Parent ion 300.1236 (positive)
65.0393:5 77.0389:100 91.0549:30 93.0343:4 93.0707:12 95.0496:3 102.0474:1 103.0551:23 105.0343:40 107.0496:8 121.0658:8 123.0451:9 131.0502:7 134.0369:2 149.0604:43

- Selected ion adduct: [M+H]+
- Formula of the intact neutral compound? C17H17NO4
- Assigned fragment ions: 149.0604 C9H9O2+, 123.0451 C7H7O2+, 121.0658 C8H9O+, 105.0343 C7H5O+, 103.0551 C8H7+, 93.0707 C7H9+, 91.0549 C7H7+, 77.0389 C6H5+
- Which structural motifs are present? carboxylic acid, secondary amine, benzene ring
- Tentative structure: O=C(O)c1ccc(CNCc2cccc3c2OCCO3)cc1
- MS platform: Bruker timsTOF Pro 2
- Energy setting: 60 eV
- Collision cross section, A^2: 173.2
